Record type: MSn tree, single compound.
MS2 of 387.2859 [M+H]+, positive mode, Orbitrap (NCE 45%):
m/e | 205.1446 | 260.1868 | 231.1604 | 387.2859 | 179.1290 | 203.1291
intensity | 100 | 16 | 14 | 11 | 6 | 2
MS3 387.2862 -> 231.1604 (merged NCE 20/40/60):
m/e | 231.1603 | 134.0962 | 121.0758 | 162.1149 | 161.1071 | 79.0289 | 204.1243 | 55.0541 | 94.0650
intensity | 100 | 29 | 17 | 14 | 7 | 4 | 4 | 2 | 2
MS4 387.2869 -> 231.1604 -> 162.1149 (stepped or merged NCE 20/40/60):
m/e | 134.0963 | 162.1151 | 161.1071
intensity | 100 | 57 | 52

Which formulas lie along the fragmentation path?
C21H35N6O+ -(C8H16N2O)-> C13H19N4+ -(C3H5N2)-> C10H14N2+
formula: C21H34N6O
smiles: Cc1nc(N2CCCC2)cc(N2CCN(CC(=O)N3CCCCCC3)CC2)n1
